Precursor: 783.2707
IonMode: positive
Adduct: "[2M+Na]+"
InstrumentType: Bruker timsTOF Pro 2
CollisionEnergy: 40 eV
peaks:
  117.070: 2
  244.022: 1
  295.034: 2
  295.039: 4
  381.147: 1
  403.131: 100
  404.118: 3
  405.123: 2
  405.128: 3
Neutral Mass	380.1406
Formula	C18H24N2O5S
Name	3-{1-cyclopropyl-2-azaspiro[3.3]heptane-2-carbonyl}-2,4-dimethoxybenzene-1-sulfonamide
Smiles	COc1ccc(S(N)(=O)=O)c(OC)c1C(=O)N1CC2(CCC2)C1C1CC1
